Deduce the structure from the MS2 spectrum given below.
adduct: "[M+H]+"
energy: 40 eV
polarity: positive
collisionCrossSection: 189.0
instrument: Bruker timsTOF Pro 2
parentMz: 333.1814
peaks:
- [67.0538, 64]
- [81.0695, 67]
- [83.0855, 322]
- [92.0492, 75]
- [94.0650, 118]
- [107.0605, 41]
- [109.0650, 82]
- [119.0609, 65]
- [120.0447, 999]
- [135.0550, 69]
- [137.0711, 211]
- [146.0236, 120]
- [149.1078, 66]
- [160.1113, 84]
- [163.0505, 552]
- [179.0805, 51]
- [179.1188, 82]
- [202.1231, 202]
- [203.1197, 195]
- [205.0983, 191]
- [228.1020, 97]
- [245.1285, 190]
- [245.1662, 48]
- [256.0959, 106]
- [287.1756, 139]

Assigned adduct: [M+H]+. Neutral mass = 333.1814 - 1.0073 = 332.1741 Da.
34 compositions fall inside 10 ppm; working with C18H24N2O4 (+1.6 ppm; RDBE 8).
Can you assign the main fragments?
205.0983 C11H13N2O2+, loss of C7H12O2
203.1197 C12H15N2O+, loss of C6H10O3
202.1231 C13H16NO+, loss of C5H9NO3
163.0505 C8H7N2O2+, loss of C10H18O2
137.0711 C7H9N2O+, loss of C11H16O3
120.0447 C7H6NO+, loss of C11H19NO3
83.0855 C6H11+, loss of C12H14N2O4
Each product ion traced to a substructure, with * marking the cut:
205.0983 *C(=O)Nc1ccc(C(=O)NC(C)C)cc1
202.1231 *c1ccc(NC(=O)CC2(*)CCCC2)cc1
163.0505 *NC(=O)c1ccc(NC(*)=O)cc1
137.0711 *NC(=O)c1ccc(N*)cc1
Top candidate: 1-[({4-[(propan-2-yl)carbamoyl]phenyl}carbamoyl)methyl]cyclopentane-1-carboxylic acid, C18H24N2O4, SMILES CC(C)NC(=O)c1ccc(NC(=O)CC2(C(=O)O)CCCC2)cc1
